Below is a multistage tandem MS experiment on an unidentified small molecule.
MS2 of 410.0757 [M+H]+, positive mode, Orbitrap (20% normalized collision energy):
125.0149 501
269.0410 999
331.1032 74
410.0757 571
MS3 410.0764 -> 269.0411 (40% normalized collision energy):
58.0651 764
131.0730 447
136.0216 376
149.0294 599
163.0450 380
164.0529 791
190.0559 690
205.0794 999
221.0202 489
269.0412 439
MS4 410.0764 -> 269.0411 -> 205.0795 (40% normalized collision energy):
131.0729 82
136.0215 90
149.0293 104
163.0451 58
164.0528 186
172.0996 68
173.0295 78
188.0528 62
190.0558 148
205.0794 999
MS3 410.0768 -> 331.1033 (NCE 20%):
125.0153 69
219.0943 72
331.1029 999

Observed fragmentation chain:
C18H21ClN3O2S2+ -(C7H8ClN)-> C11H13N2O2S2+ -(O2S)-> C11H13N2S+
1. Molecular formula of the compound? C18H20ClN3O2S2
2. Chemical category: Halobenzenes
3. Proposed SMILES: Cc1[nH]nc(-c2c(C)sc(C)c2S(=O)(=O)NCc2ccc(Cl)cc2)c1C
4. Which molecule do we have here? N-[(4-CHLOROPHENYL)METHYL]-4-(3,4-DIMETHYL-1H-PYRAZOL-5-YL)-2,5-DIMETHYLTHIOPHENE-3-SULFONAMIDE
